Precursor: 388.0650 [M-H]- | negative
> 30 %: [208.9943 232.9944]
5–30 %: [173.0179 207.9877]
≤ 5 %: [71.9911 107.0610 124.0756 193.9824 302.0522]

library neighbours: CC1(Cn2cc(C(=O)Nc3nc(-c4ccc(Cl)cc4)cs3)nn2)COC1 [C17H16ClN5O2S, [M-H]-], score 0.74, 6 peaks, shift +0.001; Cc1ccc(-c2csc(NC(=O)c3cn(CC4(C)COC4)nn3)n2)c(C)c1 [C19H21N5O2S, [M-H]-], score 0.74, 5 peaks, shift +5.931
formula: C17H16ClN5O2S
smiles: CC1(Cn2cc(C(=O)Nc3nc(-c4ccccc4Cl)cs3)nn2)COC1
instrument: Bruker timsTOF Pro 2
collision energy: 40 eV
ccs: 202.6
